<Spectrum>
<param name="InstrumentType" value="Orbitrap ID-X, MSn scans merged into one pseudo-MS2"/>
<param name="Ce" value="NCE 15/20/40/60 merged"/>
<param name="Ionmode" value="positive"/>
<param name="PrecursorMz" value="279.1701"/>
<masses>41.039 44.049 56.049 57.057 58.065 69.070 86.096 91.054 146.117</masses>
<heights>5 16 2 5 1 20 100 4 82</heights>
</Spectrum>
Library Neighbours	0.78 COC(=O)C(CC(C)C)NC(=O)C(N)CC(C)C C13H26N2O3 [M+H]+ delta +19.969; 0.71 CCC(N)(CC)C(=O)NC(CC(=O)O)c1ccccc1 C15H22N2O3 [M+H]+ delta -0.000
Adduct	[M+H]+
Formula	C15H22N2O3
Diagnostic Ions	91.054 = benzyl/tropylium, 86.096 = leucine/isoleucine immonium
Rdbe	6
Smiles	CCC(C)C(NC(=O)NCc1ccccc1)C(=O)OC
